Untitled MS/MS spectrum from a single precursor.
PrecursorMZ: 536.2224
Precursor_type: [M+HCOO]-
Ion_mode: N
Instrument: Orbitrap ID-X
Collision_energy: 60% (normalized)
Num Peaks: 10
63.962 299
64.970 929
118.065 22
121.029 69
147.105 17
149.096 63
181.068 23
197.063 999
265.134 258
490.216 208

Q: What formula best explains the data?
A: C28H33N3O3S
Q: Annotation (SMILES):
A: CC(C)(C)c1ccc(S(=O)(=O)NCc2ccc(C(=O)N3CCN(c4ccccc4)CC3)cc2)cc1
